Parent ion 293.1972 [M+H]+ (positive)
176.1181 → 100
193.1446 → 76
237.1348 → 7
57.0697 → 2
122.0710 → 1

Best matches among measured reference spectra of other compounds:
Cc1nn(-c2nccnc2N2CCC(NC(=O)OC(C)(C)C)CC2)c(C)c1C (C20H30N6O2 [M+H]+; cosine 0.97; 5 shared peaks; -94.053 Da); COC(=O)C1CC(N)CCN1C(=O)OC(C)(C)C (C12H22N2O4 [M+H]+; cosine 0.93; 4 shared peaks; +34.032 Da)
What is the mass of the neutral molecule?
292.1899
Formula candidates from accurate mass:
C15H24N4O2 (0.0 ppm), C8H24N10S (-2.4 ppm), C10H25ClN8 (+2.9 ppm); 6 CHNOPSFCl formulas within 5 ppm
Neutral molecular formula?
C15H24N4O2
Precursor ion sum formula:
C15H25N4O2+
Substructure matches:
carbamate, pyridine, piperidine
Structural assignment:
CC(C)(C)OC(=O)NC1CCCN(c2ncccc2N)C1
Instrument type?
Orbitrap ID-X
Collision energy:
30% (normalized)
